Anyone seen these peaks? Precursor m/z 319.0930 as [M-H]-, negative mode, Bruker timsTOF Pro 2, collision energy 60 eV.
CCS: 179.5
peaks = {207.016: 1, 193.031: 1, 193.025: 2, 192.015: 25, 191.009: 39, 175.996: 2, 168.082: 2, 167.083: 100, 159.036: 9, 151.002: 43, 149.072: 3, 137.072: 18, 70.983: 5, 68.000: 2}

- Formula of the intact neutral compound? C16H17FN2O2S
- Which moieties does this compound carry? amide; benzene ring; thiazole; aryl fluoride
- Proposed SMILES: O=C(CCC1CCCO1)Nc1nc(-c2cccc(F)c2)cs1
